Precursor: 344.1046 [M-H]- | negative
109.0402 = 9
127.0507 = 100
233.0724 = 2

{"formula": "C17H16FN3O4", "precursor_ion": "C17H15FN3O4-", "smiles": "O=C1CCC(NC(=O)CCc2ncc(-c3ccc(F)cc3)o2)C(=O)N1", "instrument": "Orbitrap ID-X", "collision_energy": "NCE 30%"}
